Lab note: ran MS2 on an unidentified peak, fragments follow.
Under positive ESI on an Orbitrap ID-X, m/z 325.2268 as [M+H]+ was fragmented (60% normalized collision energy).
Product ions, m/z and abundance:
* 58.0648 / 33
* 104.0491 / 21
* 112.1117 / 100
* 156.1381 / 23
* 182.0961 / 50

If [M+H]+ is correct, the neutral compound is 325.2268 - 1.0073 = 324.2195 Da.
Candidates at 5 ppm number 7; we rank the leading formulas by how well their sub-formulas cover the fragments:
C21H28N2O -2.0 ppm, 100%
C11H26F2N8O -0.7 ppm, 91%
C13H32N4O3S 0.0 ppm, 69%
C14H25FN8 +2.8 ppm, 68%
Preferred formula C21H28N2O -- -2.0 ppm, RDBE 9, strongest fragment support.
Peak-by-peak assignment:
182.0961 C13H12N+, loss of C8H17NO
156.1381 C9H18NO+, loss of C12H11N
112.1117 C7H14N+, loss of C14H15NO
104.0491 C7H6N+, loss of C14H23NO
58.0648 C3H8N+, loss of C18H21NO
These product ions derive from OC(CN1CCCCCC1)CN(c1ccccc1)c1ccccc1, molecular formula C21H28N2O.
